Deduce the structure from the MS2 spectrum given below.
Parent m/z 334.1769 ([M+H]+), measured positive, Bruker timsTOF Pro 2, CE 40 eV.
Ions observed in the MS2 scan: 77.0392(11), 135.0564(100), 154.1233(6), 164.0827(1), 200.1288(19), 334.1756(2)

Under [M+H]+, neutral M equals 334.1769 - 1.0073 = 333.1696 Da.
Of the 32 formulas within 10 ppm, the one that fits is C17H23N3O4 (+2.3 ppm, RDBE 8).
Given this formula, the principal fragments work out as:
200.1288 C10H18NO3+, loss of C7H6N2O
154.1233 C9H16NO+, loss of C8H8N2O3
135.0564 C7H7N2O+, loss of C10H17NO3
77.0392 C6H5+, loss of C11H19N3O4
Product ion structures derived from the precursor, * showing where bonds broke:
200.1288 *N1CCC(C2CCC(C(=O)O)O2)CC1
154.1233 *C1CCC(C2CCN(*)CC2)O1
135.0564 *C(=O)c1cc(C2CC2)[nH]n1
On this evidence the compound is (2R,5S)-5-[1-(5-cyclopropyl-1H-pyrazole-3-carbonyl)piperidin-4-yl]oxolane-2-carboxylic acid (C17H23N3O4), SMILES O=C(O)C1CCC(C2CCN(C(=O)c3cc(C4CC4)[nH]n3)CC2)O1.
